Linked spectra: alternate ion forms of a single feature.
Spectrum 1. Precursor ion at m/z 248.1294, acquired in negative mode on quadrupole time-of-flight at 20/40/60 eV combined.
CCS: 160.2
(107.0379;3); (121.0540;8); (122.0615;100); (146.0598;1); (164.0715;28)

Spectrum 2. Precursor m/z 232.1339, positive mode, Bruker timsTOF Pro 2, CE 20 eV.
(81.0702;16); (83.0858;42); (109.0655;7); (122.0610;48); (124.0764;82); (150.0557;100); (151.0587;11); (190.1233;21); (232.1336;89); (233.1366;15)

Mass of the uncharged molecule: 249.1367 from 248.1294 as [M-H]-; 249.1372 from 232.1339 as [M+H-H2O]+.
Neutral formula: C14H19NO3. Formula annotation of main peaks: from the [M+H-H2O]+ precursor, 190.1233 C12H16NO+, 150.0557 C8H8NO2+, 124.0764 C7H10NO+, 122.0610 C7H8NO+, 83.0858 C6H11+. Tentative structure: c1(C)cccc(NC(=O)CC2(O)CCCC2)c1O.
